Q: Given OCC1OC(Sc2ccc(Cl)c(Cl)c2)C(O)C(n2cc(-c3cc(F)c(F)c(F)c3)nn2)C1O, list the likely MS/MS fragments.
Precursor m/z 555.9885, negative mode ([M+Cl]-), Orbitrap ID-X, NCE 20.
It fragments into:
176.9334=100; 198.0279=8; 294.0482=10; 555.9854=9
